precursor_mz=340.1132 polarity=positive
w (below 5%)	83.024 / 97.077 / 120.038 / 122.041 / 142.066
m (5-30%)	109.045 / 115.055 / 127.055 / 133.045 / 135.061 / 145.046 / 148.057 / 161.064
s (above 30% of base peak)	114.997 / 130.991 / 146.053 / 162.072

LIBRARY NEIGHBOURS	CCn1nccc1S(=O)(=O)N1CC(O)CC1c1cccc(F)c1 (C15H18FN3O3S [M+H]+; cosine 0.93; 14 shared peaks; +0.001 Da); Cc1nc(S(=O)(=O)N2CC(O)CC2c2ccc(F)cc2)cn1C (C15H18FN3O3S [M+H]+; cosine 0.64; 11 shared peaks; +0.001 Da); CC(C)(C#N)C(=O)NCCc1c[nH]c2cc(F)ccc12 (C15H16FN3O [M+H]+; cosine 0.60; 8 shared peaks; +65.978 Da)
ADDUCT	[M+H]+
FORMULA	C15H18FN3O3S
FRAGMENTS	162.072 C10H9FN+; 146.053 C10H7F+; 114.997 C3H3N2OS+
SMILES	CCn1nccc1S(=O)(=O)N1CC(O)CC1c1ccc(F)cc1
INSTRUMENT	Bruker timsTOF Pro 2
COLLISION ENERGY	60 eV
CCS	169.4
